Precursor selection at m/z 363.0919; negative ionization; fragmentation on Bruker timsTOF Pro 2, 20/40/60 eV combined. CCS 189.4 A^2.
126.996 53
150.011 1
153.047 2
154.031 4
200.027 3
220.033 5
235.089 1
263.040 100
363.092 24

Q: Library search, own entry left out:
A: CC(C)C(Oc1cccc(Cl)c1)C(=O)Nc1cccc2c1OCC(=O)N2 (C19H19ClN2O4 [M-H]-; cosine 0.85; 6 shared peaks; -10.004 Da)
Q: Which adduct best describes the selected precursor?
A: [M-H]-
Q: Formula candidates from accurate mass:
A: C18H18ClFN2O3 (+0.5 ppm), C8H16ClF3N8O3 (+1.6 ppm), C11H23ClF2N4OS2 (+6.0 ppm), C10H19ClF2N4O6 (+8.4 ppm); 127 CHNOPSFCl formulas within 10 ppm
Q: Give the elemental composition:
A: C18H18ClFN2O3
Q: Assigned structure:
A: CC(C)C(Oc1ccc(Cl)cc1)C(=O)Nc1ccc(F)c(C(N)=O)c1
